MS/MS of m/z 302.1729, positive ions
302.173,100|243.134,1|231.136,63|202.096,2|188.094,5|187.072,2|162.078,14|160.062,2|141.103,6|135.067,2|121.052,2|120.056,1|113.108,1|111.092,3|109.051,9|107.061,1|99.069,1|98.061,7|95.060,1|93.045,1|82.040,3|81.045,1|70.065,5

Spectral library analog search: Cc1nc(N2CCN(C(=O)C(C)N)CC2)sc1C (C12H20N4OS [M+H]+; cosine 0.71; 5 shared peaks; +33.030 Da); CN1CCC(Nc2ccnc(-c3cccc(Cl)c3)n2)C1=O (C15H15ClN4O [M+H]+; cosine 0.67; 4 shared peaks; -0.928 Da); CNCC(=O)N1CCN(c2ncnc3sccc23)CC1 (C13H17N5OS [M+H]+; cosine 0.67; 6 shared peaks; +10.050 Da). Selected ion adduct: [M+H]+. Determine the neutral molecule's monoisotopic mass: 301.1651. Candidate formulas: C14H19N7O (+1.7 ppm), C8H21F2N7O3 (-5.9 ppm), C9H19F4N7 (+6.0 ppm), C16H25F2NS (-6.5 ppm), C8H24ClN7O3 (+9.0 ppm); 20 CHNOPSFCl formulas within 10 ppm. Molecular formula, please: C14H19N7O. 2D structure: CN1CCC(N2CCN(c3cncc4ncnn34)CC2)C1=O. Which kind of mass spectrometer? Bruker timsTOF Pro 2. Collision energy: stepped 20/40/60 eV. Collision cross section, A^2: 169.5.
